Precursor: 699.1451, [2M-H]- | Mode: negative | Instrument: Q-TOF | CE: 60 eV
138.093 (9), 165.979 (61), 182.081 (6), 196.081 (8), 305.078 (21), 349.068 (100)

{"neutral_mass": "350.0759", "formula": "C16H18N2O3S2", "fragments": "182.081 C9H12NO3-, 165.979 C7H4NS2-, 138.093 C8H12NO-", "groups": "carboxylic acid, amide, piperidine, thiophene, thiazole", "smiles": "O=C(O)CCC1CCCN(C(=O)c2cnc(-c3ccsc3)s2)C1"}
